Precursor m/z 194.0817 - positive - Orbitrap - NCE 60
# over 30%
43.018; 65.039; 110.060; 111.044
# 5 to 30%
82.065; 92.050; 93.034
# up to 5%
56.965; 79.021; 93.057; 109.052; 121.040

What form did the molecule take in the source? [M+H]+. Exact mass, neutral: 193.0739. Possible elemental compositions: C10H11NO3 (+2.7 ppm), C7H12FNO4 (-3.2 ppm), C8H13F2NS (+3.9 ppm). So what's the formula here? C10H11NO3. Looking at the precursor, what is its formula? C10H12NO3+. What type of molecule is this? Benzenoids > Phenol esters. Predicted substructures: ester, amide, benzene ring. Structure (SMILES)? CC(=O)Nc1ccc(OC(C)=O)cc1. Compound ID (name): Diacetamate.
